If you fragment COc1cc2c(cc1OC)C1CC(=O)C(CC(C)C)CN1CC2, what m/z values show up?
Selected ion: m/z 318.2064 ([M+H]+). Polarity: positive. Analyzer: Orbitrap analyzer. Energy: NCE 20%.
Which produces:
# mass/charge	Relative
318.207	100
220.134	30
219.102	2
165.091	9
